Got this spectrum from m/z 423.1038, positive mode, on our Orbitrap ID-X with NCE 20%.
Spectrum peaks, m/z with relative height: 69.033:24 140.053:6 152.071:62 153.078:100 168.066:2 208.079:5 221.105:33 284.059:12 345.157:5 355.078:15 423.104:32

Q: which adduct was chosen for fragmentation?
[M+H]+
Monoisotopic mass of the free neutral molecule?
422.0970
MolecularFormula:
C19H22N2O5S2
Determine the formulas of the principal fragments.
153.078 C8H11NO2+; 152.071 C8H10NO2+; 69.033 C4H5O+
Q: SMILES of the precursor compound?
COc1ccc(NS(=O)(=O)c2cc3c(s2)CCN(C(=O)C2CC2)C3)cc1OC
Q: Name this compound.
5-CYCLOPROPANECARBONYL-N-(3,4-DIMETHOXYPHENYL)-4H,5H,6H,7H-THIENO[3,2-C]PYRIDINE-2-SULFONAMIDE
